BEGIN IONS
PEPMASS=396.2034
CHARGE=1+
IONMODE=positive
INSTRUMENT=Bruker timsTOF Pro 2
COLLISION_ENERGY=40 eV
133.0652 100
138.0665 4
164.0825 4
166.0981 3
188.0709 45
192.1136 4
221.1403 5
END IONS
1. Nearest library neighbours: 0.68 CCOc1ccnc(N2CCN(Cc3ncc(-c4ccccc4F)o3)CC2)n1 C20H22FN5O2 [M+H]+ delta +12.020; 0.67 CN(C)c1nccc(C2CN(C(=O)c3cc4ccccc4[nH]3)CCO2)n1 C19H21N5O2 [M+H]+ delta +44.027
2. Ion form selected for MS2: [M+H]+
3. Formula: C21H25N5O3
4. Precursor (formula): C21H26N5O3+
5. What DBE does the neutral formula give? 12
6. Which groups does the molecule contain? methoxy; tertiary amine; benzene ring; piperazine; pyrimidine
7. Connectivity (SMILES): CCOc1ccnc(N2CCN(Cc3ncc(-c4ccc(OC)cc4)o3)CC2)n1
